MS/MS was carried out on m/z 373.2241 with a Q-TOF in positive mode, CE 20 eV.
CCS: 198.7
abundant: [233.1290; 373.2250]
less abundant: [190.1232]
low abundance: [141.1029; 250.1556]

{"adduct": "[M+H]+", "neutral_mass": "372.2161", "precursor_ion": "C20H29N4O3+", "fragments": "233.1290 C13H17N2O2+, 190.1232 C12H16NO+", "formula": "C20H28N4O3", "rdbe": "9", "groups": "lactam, methoxy, aniline nitrogen, urea, benzene ring, piperidine, piperazine", "smiles": "COc1cccc(N2CCCC(NC(=O)N3CCN(C4CC4)C(=O)C3)C2)c1"}
